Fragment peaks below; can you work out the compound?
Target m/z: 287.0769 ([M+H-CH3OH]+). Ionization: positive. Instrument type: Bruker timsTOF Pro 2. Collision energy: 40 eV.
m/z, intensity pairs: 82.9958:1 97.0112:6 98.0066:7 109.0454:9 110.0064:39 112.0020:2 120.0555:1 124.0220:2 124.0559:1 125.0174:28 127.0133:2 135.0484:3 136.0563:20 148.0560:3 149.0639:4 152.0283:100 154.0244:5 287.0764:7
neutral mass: 318.0951
formula: C15H15FN4OS
rdbe: 10
smiles: COCc1cc(F)ccc1NCc1nc(-c2cccs2)n[nH]1
name: 4-fluoro-2-(methoxymethyl)-N-{[3-(thiophen-2-yl)-1H-1,2,4-triazol-5-yl]methyl}aniline
